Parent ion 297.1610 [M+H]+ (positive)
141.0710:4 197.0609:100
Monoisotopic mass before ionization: 296.1525
Give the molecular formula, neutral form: C18H20N2O2
Annotate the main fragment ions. 197.0609 C13H9O2+, 141.0710 C11H9+
Functional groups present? amide, primary amine, benzene ring, piperidine
Proposed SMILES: NC1CCCN(C(=O)c2ccccc2Oc2ccccc2)C1
MS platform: Bruker timsTOF Pro 2
Energy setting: 40 eV
